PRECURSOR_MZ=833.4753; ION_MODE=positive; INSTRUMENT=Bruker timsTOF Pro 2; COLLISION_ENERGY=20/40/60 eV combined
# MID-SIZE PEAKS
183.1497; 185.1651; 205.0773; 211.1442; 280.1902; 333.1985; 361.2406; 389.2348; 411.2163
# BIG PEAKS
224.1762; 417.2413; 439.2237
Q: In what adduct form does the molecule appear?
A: [2M+H]+
Q: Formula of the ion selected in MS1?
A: C42H59F2N12O4+
Q: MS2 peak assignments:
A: 417.2413 C21H30FN6O2+, 211.1442 C11H19N2O2+, 185.1651 C10H21N2O+, 183.1497 C10H19N2O+
Q: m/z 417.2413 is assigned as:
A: C21H30FN6O2+
Q: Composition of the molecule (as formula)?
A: C21H29FN6O2
Q: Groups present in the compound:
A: amide, benzene ring, piperidine, aryl fluoride
Q: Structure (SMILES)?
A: C(c1ccc(F)cc1)C(C(=O)N1CCC(C(=O)N(C)C(C)C)CC1)n1nnnc1C
